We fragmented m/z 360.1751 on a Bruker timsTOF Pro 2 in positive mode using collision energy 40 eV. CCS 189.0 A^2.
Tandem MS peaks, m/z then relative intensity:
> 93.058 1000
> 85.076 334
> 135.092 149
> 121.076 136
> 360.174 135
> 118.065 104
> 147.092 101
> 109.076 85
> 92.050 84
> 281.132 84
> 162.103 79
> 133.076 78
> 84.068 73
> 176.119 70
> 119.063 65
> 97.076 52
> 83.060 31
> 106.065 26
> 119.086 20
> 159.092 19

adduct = [M+H]+
neutral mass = 359.1667
formula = C19H25N3O2S
fragments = 135.092 C8H11N2+; 121.076 C7H9N2+; 118.065 C8H8N+; 93.058 C6H7N+; 85.076 C4H9N2+
smiles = CC(C)c1ccc(S(=O)(=O)N2CCN(Cc3ccccn3)CC2)cc1
